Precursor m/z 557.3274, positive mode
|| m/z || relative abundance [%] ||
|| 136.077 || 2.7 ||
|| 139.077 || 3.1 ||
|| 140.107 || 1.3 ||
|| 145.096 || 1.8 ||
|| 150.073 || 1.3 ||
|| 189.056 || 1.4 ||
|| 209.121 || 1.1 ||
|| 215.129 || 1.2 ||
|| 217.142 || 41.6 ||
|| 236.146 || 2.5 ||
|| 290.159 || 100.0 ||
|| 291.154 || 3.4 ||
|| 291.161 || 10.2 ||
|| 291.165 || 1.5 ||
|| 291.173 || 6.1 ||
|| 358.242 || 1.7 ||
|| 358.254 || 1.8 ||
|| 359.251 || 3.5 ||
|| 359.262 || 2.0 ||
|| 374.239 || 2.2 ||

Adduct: [2M+Na]+
Formula: C12H21N5O2
Precursor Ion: C24H42N10NaO4+
Fragments: 290.159 C12H21N5NaO2+; 217.142 C10H18N4Na+
Groups: urea; piperidine
Smiles: CONC(=O)N1CCCC(Cn2nc(C)nc2C)C1
Instrument: Bruker timsTOF Pro 2
Collision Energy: stepped 20/40/60 eV
Ccs: 235.0
